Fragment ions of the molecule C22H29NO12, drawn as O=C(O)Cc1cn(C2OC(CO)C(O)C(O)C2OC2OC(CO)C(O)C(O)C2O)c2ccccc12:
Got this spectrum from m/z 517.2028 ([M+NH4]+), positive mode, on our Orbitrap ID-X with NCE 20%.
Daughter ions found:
strong (>30%): 176.0708 [C10H10NO2+]
medium (5-30%): 218.0813 [C12H12NO3+] 320.1129 [C16H18NO6+] 338.1232 [C16H20NO7+]
weak (<5%): 130.0657 [C9H8N+] 302.1023 [C16H16NO5+]
